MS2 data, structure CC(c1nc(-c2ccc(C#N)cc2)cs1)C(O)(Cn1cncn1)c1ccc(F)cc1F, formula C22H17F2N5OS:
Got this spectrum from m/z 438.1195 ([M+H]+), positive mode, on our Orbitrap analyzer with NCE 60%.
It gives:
peak_mz	55.0292	70.0401	82.0401	100.0507	116.0497	127.0356	154.0466	155.0306	160.0220	169.0577	197.0527	200.0409	213.0488	214.0566	215.0645	224.0637
RA	0.03	0.18	0.05	0.02	0.02	1.00	0.14	0.24	0.10	0.04	0.05	0.04	0.27	0.16	0.20	0.44
